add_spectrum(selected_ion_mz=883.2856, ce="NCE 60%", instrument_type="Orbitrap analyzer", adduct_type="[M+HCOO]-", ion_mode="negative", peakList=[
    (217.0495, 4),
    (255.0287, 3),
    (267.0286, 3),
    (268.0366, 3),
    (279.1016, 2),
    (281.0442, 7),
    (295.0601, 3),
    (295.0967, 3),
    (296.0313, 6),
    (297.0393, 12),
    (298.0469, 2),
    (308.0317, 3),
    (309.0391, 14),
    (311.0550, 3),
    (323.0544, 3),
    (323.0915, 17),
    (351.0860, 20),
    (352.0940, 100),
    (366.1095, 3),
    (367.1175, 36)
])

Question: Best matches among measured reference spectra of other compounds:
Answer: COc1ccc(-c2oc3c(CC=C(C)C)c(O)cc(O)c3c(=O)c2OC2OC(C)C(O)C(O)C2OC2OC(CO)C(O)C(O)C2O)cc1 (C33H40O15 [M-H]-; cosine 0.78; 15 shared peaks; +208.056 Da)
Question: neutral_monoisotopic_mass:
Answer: 838.2895
Question: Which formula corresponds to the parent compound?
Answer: C39H50O20
Question: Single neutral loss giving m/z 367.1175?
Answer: C19H32O16
Question: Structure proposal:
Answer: C1(O)C(O)C(CO)OC(Oc2cc(O)c3c(=O)c(OC4OC(C)C(O)C(OC5OC(CO)C(O)C(O)C5O)C4O)c(-c4ccc(OC)cc4)oc3c2CC=C(C)C)C1O
Question: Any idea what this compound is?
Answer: Epimedin A1
